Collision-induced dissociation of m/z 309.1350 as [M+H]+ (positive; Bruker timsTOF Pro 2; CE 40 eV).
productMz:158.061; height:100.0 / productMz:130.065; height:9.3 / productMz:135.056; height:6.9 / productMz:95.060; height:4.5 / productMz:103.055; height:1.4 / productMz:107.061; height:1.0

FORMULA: C17H16N4O2
FRAGMENTS: 158.061 C10H8NO+, 135.056 C7H7N2O+, 130.065 C9H8N+
DIAGNOSTIC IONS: 130.065 = indolylmethyl (quinolinium)
GROUPS: amide, benzene ring, pyridine, indole
SMILES: Cc1[nH]c2ccccc2c1C(=O)NCC(=O)Nc1ccccn1
